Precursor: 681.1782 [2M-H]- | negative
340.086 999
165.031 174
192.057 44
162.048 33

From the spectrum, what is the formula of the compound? C16H12FN5O3. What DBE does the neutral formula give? 13. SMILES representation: O=C(NCc1nc(-c2ccc(F)cc2)n[nH]1)c1ccc([N+](=O)[O-])cc1. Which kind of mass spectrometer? Bruker timsTOF Pro 2. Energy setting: stepped 20/40/60 eV. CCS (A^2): 253.8.
